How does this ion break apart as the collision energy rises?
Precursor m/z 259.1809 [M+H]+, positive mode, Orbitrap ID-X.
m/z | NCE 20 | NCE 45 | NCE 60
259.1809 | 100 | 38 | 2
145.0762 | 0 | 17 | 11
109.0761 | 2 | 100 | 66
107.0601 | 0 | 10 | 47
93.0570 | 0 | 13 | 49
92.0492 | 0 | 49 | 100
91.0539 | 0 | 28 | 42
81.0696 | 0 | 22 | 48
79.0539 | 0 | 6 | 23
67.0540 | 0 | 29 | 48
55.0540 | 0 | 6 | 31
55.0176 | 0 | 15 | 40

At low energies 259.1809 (C16H23N2O+) dominates the spectrum; 92.0492 (C6H6N+) does so at high energies.
fragments	145.0762 C9H9N2+, 109.0761 C6H9N2+, 107.0601 C6H7N2+, 93.0570 C6H7N+, 92.0492 C6H6N+, 91.0539 C7H7+, 81.0696 C6H9+, 79.0539 C6H7+
formula	C16H22N2O
smiles	O=C(NCc1cccnc1)C1CC1C1CCCCC1
